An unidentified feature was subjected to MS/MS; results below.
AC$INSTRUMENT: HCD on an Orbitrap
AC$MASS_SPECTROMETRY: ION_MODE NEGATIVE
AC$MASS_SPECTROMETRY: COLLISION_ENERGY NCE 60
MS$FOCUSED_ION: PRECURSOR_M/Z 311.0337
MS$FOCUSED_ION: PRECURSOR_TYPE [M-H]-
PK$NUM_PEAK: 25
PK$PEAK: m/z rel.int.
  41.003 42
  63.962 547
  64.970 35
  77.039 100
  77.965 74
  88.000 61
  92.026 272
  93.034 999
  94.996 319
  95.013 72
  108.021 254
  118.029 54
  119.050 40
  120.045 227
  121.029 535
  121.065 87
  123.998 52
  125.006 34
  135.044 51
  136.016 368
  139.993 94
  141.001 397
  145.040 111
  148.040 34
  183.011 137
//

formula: C12H12N2O6S
groups: carboxylic acid, aniline nitrogen, sulfonamide, benzene ring
smiles: CCOc1ccc(S(=O)(=O)Nc2cnoc2)cc1C(=O)O
